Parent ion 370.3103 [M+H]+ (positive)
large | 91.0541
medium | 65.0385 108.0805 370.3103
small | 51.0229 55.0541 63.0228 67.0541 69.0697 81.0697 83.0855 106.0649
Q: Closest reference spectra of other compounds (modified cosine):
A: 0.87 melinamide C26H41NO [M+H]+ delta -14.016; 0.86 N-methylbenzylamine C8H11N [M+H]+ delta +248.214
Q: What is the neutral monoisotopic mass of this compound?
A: 369.3032
Q: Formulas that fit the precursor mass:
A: C25H39NO (-0.4 ppm), C15H37F2N7O (+0.7 ppm), C18H36FN7 (+3.8 ppm); 5 CHNOPSFCl formulas within 5 ppm
Q: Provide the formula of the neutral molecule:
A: C25H39NO
Q: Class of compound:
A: Fatty Acyls
Q: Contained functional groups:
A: amide, benzene ring, long alkyl chain
Q: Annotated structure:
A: CCCCCC=CCC=CCCCCCCCC(=O)NCc1ccccc1
Q: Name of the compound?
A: N-Benzyl Linoleamide
Q: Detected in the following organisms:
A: Lepidium meyenii, Heliopsis helianthoides
Q: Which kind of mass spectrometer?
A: Orbitrap ID-X, MSn scans merged into one pseudo-MS2
Q: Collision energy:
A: stepped or merged NCE 20/30/40/60
